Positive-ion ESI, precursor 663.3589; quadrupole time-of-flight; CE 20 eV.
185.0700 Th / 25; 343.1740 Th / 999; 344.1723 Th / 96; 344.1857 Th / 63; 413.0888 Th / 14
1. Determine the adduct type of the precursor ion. [2M+Na]+
2. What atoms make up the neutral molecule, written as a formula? C16H24N4O3
3. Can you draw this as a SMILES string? Cc1ccc(NC(=O)CCNC(=O)N2CC(C)OC(C)C2)nc1
